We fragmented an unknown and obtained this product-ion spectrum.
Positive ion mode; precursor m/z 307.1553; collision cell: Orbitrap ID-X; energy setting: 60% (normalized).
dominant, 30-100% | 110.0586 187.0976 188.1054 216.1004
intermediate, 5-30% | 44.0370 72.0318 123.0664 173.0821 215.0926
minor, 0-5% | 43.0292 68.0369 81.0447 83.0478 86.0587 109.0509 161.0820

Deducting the [M+H]+ adduct from the precursor gives 307.1553 - 1.0073 = 306.1480 Da.
15 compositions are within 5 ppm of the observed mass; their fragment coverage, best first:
C18H18N4O -0.1 ppm, 100%
C15H19FN4O2 -3.9 ppm, 100%
C8H16F2N10O +1.2 ppm, 99%
C10H20ClFN8 -1.1 ppm, 79%
C13H18F4N4 +4.1 ppm, 79%
Equal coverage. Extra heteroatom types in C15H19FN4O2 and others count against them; C18H18N4O stands (-0.1 ppm, RDBE 12).
Interpreting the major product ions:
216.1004 C11H12N4O+, loss of C7H7
215.0926 C11H11N4O+, loss of toluene (C7H8)
188.1054 C10H12N4+, loss of C8H7O
187.0976 C10H11N4+, loss of C8H8O
123.0664 C5H7N4+, loss of C13H12O
110.0586 C4H6N4+, loss of C14H13O
Q: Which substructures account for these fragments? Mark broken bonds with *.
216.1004 *Oc1ccc(Cc2cnc(N)nc2N)cc1
215.0926 *Oc1ccc(Cc2cnc(N)nc2N)cc1
123.0664 *Cc1cnc(N)nc1N
110.0586 *c1cnc(N)nc1N
ID: Nc1ncc(Cc2ccc(OCc3ccccc3)cc2)c(N)n1  FORMULA: C18H18N4O
